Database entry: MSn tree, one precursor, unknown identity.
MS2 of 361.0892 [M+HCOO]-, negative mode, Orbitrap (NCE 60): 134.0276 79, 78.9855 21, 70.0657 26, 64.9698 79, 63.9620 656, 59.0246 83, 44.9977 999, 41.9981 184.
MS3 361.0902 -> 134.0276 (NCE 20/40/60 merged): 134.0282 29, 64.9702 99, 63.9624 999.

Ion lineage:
C14H21N2O5S2- -(C10H13NO3S)-> C4H8NO2S-
FORMULA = C13H20N2O3S2
SMILES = Cc1ccc(CC(C)NC(=O)N2CCS(=O)(=O)CC2)s1
